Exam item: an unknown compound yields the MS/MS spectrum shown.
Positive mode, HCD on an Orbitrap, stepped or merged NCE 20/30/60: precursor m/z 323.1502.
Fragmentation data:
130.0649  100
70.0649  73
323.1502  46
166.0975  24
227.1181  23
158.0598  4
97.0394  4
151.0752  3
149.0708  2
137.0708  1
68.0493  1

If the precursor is [M+H]+, then M = 323.1502 - 1.0073 = 322.1429 Da.
21 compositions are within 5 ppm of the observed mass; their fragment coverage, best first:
C18H18N4O2 -0.2 ppm, 100%
C15H19FN4O3 -3.7 ppm, 100%
C11H15FN10O +4.6 ppm, 99%
C13H19ClN8 +2.5 ppm, 94%
Tied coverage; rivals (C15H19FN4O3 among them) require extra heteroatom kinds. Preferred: C18H18N4O2, -0.2 ppm, RDBE 12.
Annotated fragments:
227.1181 C14H15N2O+, loss of C4H4N2O
166.0975 C8H12N3O+, loss of C10H7NO
158.0598 C10H8NO+, loss of C8H11N3O
130.0649 C9H8N+, loss of C9H11N3O2; indolylmethyl (quinolinium)
70.0649 C4H8N+, loss of C14H11N3O2; pyrrolinium (proline/pyrrolidine immonium)
Substructures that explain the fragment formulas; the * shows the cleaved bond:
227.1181 *C1CCN(C(=O)Cc2c[nH]c3ccccc23)C1
166.0975 *N1CCC(Oc2cnccn2)C1
158.0598 *C(=O)Cc1c[nH]c2ccccc12
130.0649 *Cc1c[nH]c2ccccc12
Spectrum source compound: O=C(Cc1c[nH]c2ccccc12)N1CCC(Oc2cnccn2)C1, C18H18N4O2.
